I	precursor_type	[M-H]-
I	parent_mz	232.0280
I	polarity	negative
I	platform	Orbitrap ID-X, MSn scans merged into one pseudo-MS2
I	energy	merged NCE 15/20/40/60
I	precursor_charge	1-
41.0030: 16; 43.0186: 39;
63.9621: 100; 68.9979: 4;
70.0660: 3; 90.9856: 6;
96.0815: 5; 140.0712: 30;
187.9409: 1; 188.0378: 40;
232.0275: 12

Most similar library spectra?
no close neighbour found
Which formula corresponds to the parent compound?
C8H11NO5S
What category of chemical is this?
Amino acids, peptides, and analogues
Annotation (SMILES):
CC1(C)C(C(=O)O)N2C(=O)CC2S1(=O)=O
Annotated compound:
Sulbactam
